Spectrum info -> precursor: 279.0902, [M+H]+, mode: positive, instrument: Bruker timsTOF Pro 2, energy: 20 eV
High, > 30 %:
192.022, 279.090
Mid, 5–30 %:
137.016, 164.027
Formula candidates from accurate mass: C14H15ClN2O2 (+2.6 ppm), C6H13F3N4O5 (-3.2 ppm), C12H19FO2S2 (+6.7 ppm), C17H11FN2O (-9.4 ppm); 39 CHNOPSFCl formulas within 10 ppm. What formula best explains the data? C14H15ClN2O2. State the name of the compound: 4-{[2-(3-chlorophenyl)-1,3-oxazol-4-yl]methyl}morpholine. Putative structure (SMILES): Clc1cccc(-c2nc(CN3CCOCC3)co2)c1.
